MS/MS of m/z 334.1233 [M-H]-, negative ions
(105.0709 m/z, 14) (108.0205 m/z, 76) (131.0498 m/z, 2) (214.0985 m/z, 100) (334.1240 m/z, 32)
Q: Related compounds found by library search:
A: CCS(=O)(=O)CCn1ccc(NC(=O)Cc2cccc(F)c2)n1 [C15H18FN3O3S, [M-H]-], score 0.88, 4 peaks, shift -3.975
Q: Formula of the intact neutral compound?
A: C16H21N3O3S
Q: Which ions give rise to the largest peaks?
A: 214.0985 C12H12N3O-, 108.0205 C4H2N3O-, 105.0709 C8H9-
Q: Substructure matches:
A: amide; sulfone; benzene ring; pyrazole
Q: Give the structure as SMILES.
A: CCS(=O)(=O)CCn1cc(NC(=O)Cc2ccccc2C)cn1
Q: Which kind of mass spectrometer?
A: Bruker timsTOF Pro 2
Q: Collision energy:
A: stepped 20/40/60 eV
Q: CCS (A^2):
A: 182.2
